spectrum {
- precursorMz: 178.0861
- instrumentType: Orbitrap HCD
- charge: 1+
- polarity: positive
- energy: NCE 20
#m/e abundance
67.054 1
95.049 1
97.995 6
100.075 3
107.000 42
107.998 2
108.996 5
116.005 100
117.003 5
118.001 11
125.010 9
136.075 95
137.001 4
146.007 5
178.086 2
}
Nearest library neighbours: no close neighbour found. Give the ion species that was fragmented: [M+H-H2O]+. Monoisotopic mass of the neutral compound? 195.0895. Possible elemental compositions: C8H15F2NS (+0.3 ppm), C10H13NO3 (-0.8 ppm), C5H14ClN5O (+3.6 ppm). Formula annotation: C10H13NO3. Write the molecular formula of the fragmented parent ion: C10H12NO2+. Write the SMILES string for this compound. Cc1nc2c(o1)CCCC2CC(=O)O.
